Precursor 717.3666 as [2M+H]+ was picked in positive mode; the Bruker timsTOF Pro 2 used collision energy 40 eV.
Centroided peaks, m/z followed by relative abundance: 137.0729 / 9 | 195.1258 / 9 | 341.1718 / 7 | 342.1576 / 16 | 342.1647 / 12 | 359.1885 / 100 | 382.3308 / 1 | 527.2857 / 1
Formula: C19H23FN4O2
Smiles: C1(c2nc(C(N)=O)c[nH]2)CCN(C(=O)C(C)Cc2ccccc2F)CC1
Name: 2-{1-[3-(2-fluorophenyl)-2-methylpropanoyl]piperidin-4-yl}-1H-imidazole-4-carboxamide
